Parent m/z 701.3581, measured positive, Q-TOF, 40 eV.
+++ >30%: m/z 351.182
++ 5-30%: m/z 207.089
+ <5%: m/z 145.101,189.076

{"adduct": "[2M+H]+", "formula": "C20H22N4O2", "fragments": "351.182 C20H23N4O2+; 207.089 C9H11N4O2+", "name": "1,6-dimethyl-3-oxo-N-[(1-phenylcyclobutyl)methyl]-1H,2H,3H-pyrazolo[3,4-b]pyridine-4-carboxamide", "smiles": "Cc1cc(C(=O)NCC2(c3ccccc3)CCC2)c2c(=O)[nH]n(C)c2n1"}
